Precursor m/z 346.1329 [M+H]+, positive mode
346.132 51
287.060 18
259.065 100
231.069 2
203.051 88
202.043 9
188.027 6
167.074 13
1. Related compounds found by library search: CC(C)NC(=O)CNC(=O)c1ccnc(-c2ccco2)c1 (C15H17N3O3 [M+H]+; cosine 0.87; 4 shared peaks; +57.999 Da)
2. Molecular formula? C18H20ClN3O2
3. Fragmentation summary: 287.060 C15H12ClN2O2+; 259.065 C14H12ClN2O+; 202.043 C12H9ClN+; 188.027 C11H7ClN+; 167.074 C12H9N+
4. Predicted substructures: amide, benzene ring, pyridine, aryl chloride
5. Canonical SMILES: CCN(C)C(=O)CNC(=O)c1cc(C2CC2)nc2ccc(Cl)cc12
6. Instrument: Bruker timsTOF Pro 2
7. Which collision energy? stepped 20/40/60 eV
8. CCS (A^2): 189.5
